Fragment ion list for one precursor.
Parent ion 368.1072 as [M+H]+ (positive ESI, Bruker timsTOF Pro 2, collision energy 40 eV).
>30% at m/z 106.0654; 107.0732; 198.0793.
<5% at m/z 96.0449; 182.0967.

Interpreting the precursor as [M+H]+ gives M = 368.1072 - 1.0073, i.e. 367.0999 Da.
Elemental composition C19H17N3O3S (+2.3 ppm, RDBE 13), picked from 117 formulas within 10 ppm.
Fragment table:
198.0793 C12H10N2O+, loss of C7H8NO2S
107.0732 C7H9N+, loss of C12H9N2O3S
106.0654 C7H8N+, loss of C12H10N2O3S
Interpreted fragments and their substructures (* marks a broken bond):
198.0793 *c1cccc(C(=O)Nc2cccnc2)c1
107.0732 *Nc1ccc(C)cc1
106.0654 *Nc1ccc(C)cc1
The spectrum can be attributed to 3-[(4-methylphenyl)sulfamoyl]-N-(pyridin-3-yl)benzamide, C19H17N3O3S, c1ccncc1NC(=O)c1cccc(S(=O)(=O)Nc2ccc(C)cc2)c1.
